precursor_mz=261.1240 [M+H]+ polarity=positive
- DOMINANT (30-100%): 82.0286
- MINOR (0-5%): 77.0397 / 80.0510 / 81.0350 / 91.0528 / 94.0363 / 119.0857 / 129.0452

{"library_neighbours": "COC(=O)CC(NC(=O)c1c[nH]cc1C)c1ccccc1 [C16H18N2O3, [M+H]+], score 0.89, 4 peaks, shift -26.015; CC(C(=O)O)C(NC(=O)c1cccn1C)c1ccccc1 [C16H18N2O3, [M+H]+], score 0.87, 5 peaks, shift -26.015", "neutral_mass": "260.1161", "candidate_formulas": "C14H16N2O3 (+2.4 ppm), C13H21ClO3 (-4.6 ppm), C8H17N6O2P (+6.4 ppm), C12H13FN6 (-7.1 ppm); 18 CHNOPSFCl formulas within 10 ppm", "formula": "C14H16N2O3", "smiles": "o1nc(C)c(C(=O)Nc2ccccc2OCC)c1C", "instrument": "Bruker timsTOF Pro 2", "collision_energy": "60 eV", "ccs": "155.6"}
